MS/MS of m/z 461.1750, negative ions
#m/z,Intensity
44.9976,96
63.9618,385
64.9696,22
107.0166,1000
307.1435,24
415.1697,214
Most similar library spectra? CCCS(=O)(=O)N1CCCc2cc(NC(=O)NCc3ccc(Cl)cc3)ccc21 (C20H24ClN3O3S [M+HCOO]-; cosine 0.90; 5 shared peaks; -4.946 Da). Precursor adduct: [M+HCOO]-. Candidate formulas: C22H28N2O4S (-0.4 ppm), C12H24ClF3N10O (-1.7 ppm), C16H34Cl2N4O2S (-2.8 ppm), C12H29N6O8P (-4.0 ppm); 74 CHNOPSFCl formulas within 5 ppm. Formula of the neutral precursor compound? C22H28N2O4S. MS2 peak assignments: 415.1697 C22H27N2O4S-, 107.0166 C3H7O2S-, 63.9618 O2S-. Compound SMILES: CCCS(=O)(=O)N1CCCc2cc(NC(=O)Cc3ccc(OCC)cc3)ccc21. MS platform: Orbitrap ID-X. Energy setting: stepped or merged NCE 15/20/60.
